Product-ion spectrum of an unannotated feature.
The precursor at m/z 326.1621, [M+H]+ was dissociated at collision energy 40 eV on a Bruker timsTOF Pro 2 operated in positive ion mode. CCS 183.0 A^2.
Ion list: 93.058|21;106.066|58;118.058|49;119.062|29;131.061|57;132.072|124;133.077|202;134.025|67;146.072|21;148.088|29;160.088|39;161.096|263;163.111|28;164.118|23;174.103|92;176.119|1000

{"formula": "C17H19N5O2", "rdbe": "11", "groups": "amide, aniline nitrogen, nitrile, pyrrolidine, furan", "smiles": "c1cc(C2CCCN2C(=O)c2cc(C#N)oc2C)nnc1N(C)C"}
